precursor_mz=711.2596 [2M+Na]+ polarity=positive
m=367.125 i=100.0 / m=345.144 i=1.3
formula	C16H19F3N2O3
rdbe	7
instrument	Bruker timsTOF Pro 2
collision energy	40 eV
ccs	248.2
